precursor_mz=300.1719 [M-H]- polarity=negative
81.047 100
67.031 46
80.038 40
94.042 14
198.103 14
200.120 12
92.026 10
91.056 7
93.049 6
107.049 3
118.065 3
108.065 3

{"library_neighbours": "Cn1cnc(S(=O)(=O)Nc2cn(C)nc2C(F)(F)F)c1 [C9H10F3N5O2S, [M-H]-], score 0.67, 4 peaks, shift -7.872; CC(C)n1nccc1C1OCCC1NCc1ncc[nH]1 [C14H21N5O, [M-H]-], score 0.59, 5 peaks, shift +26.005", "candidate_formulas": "C8H25FN7O2P (+0.1 ppm), C17H23N3O2 (+0.5 ppm), C12H23F4N3O (+4.8 ppm); 15 CHNOPSFCl formulas within 10 ppm", "formula": "C17H23N3O2", "precursor_ion": "C17H22N3O2-", "groups": "carboxylic acid, tertiary amine, benzene ring, imidazole", "name": "3-{[(1-ethyl-1H-imidazol-2-yl)methyl][(3-methylphenyl)methyl]amino}propanoic acid", "smiles": "CCn1ccnc1CN(CCC(=O)O)Cc1cccc(C)c1", "instrument": "Bruker timsTOF Pro 2", "collision_energy": "60 eV", "ccs": "173.2"}
